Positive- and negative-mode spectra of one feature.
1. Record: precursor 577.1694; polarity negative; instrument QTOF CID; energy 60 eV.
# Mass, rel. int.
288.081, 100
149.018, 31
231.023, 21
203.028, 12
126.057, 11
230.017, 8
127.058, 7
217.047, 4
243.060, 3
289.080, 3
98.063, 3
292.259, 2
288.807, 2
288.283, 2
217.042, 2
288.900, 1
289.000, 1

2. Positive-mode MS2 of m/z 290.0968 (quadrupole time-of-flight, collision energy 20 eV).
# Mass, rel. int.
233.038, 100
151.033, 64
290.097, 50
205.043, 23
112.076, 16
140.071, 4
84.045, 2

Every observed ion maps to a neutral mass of 289.0883 from 577.1694 as [2M-H]-, 289.0895 from 290.0968 as [M+H]+.
Question: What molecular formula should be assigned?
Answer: C14H15N3O2S
Question: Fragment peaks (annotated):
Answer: from the [M+H]+ precursor, 233.038 C11H9N2O2S+, 205.043 C10H9N2OS+, 151.033 C7H7N2S+, 140.071 C7H10NO2+, 112.076 C6H10NO+
Question: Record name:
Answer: N-(1,3-benzothiazol-5-yl)-1-ethyl-5-oxopyrrolidine-3-carboxamide
Question: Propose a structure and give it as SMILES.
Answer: CCN1CC(C(=O)Nc2ccc3scnc3c2)CC1=O
